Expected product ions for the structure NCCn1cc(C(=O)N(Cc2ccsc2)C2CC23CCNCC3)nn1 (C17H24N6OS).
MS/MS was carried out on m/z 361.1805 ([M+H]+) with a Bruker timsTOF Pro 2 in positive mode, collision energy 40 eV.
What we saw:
strong (>30%): 97.0109
medium (5-30%): 108.0808 111.0556 110.0968
weak (<5%): 206.1001 150.0367 109.0881
